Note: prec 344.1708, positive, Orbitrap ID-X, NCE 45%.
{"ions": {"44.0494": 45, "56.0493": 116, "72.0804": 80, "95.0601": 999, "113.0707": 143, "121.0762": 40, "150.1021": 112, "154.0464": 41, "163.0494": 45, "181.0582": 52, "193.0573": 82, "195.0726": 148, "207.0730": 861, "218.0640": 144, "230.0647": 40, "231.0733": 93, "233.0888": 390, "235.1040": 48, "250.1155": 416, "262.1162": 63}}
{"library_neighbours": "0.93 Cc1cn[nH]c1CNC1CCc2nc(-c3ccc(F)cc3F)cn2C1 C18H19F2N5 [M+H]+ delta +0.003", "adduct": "[M+H]+", "candidate_formulas": "C11H22N9O2P (+0.3 ppm), C12H21F4N5O2 (+1.1 ppm), C16H25NO7 (+1.2 ppm), C17H21N5O3 (-2.7 ppm); 21 CHNOPSFCl formulas within 5 ppm", "formula": "C17H21N5O3"}
